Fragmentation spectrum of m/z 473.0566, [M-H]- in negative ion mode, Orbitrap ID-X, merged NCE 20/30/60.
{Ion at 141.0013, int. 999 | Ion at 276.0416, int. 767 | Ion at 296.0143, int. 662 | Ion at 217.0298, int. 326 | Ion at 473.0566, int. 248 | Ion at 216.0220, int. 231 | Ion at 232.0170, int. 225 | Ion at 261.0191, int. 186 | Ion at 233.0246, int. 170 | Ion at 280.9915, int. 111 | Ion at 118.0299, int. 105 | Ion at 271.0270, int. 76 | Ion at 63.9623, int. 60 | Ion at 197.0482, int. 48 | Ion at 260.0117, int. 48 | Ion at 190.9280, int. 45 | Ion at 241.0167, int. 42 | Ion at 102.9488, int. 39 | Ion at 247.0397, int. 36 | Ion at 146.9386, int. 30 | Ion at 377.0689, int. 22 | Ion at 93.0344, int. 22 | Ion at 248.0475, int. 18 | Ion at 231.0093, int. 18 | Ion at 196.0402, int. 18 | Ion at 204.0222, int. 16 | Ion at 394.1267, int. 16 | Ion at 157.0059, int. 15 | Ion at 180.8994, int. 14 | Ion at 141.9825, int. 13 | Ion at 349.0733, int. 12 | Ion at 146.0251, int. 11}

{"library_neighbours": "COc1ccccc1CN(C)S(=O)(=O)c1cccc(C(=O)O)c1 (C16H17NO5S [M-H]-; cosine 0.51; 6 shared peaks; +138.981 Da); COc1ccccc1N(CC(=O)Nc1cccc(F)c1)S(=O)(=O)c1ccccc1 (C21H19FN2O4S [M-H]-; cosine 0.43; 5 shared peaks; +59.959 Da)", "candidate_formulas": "C22H19ClN2O6S (-2.9 ppm), C24H21ClFO3PS (+3.6 ppm), C16H17ClFN6O6P (+4.0 ppm), C21H16F6N2S2 (-4.3 ppm); 247 CHNOPSFCl formulas within 5 ppm", "formula": "C22H19ClN2O6S", "precursor_ion": "C22H18ClN2O6S-", "fragments": "63.9623 O2S-", "smiles": "COc1ccc(Cl)cc1N(CC(=O)Nc1ccc2c(c1)OCO2)S(=O)(=O)c1ccccc1"}
